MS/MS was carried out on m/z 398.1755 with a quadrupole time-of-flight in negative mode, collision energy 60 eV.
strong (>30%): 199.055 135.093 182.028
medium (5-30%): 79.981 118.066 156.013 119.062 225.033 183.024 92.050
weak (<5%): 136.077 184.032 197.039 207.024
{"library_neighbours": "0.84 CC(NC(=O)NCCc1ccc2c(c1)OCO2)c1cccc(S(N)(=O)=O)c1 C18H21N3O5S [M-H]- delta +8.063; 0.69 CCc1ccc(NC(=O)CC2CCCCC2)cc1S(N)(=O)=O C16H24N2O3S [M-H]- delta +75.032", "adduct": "[M+HCOO]-", "candidate_formulas": "C17H27N3O3S (0.0 ppm), C14H26ClF2N5O (-5.9 ppm), C15H26F3N3OS (+6.9 ppm), C17H27F4NS (-7.7 ppm); 43 CHNOPSFCl formulas within 10 ppm", "formula": "C17H27N3O3S", "fragments": "199.055 C8H11N2O2S-; 182.028 C8H8NO2S-; 135.093 C8H11N2-; 118.066 C8H8N-; 79.981 H2NO2S-", "smiles": "CC(NC(=O)NC1CCCCCCC1)c1cccc(S(N)(=O)=O)c1"}
